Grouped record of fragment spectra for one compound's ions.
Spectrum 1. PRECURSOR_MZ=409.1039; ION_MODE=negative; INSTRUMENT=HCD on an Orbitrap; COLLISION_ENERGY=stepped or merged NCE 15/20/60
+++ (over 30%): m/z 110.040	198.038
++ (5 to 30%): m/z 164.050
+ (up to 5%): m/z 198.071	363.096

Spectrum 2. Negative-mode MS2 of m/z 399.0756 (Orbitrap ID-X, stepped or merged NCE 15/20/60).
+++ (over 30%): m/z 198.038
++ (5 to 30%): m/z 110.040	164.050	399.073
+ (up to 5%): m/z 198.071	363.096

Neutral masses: 364.1057 from 409.1039 as [M+HCOO]-, 364.1062 from 399.0756 as [M+Cl]-.
Formula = C18H18F2N2O2S
Smiles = O=C(CCSCCC(=O)Nc1cccc(F)c1)Nc1cccc(F)c1
